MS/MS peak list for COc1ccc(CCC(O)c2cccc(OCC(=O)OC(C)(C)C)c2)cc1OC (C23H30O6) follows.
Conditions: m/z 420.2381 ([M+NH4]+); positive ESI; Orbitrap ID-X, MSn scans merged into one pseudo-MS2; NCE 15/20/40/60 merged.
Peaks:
tall: 151.075 [C9H11O2+], 177.091 [C11H13O2+], 107.049 [C7H7O+], 146.073 [C10H10O+]
medium: 329.138 [C19H21O5+], 103.054 [C8H7+], 131.049 [C9H7O+], 91.054 [C7H7+], 105.033 [C7H5O+], 115.054 [C9H7+], 79.054 [C6H7+], 46.065
